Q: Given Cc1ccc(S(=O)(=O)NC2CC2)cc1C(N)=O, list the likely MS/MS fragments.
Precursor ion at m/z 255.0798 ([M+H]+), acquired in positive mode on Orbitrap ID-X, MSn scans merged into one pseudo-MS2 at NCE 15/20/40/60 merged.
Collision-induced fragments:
mz,intensity,formula
56.049,408,C3H6N+
77.039,367,C6H5+
79.021,321,
79.054,734,
89.039,929,C7H5+
91.054,272,C7H7+
95.049,318,
106.065,633,C7H8N+
109.065,969,
117.033,505,C8H5O+
134.060,546,C8H8NO+
152.071,990,
198.022,999,C8H8NO3S+
255.080,400,C11H15N2O3S+
